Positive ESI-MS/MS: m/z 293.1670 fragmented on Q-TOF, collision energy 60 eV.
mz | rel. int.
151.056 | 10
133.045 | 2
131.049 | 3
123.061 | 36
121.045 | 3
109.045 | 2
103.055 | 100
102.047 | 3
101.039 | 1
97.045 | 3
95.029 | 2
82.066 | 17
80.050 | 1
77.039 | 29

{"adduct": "[M+H]+", "neutral_mass": "292.1587", "candidate_formulas": "C13H22F2N2O3 (-0.4 ppm), C16H21FN2O2 (+3.5 ppm), C14H29O2PS (-9.8 ppm); 17 CHNOPSFCl formulas within 10 ppm", "formula": "C16H21FN2O2", "diagnostic_ions": "77.039 = phenyl", "groups": "amide, secondary amine, benzene ring, pyrrolidine, aryl fluoride", "smiles": "O=C(CCC1CCNC1)NC1CCOc2c(F)cccc21", "name": "N-[(4R)-8-fluoro-3,4-dihydro-2H-1-benzopyran-4-yl]-3-(pyrrolidin-3-yl)propanamide"}
